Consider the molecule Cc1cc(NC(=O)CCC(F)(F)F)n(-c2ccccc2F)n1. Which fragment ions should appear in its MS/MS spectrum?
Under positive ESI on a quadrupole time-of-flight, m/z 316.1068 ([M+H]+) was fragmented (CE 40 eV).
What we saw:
up to 5%: m/z 77.020 97.027 110.041 125.021 134.040 135.048 148.056 150.063
5 to 30%: m/z 111.048 124.056 131.063 145.076 151.067 152.064 165.083 175.067
over 30%: m/z 192.094
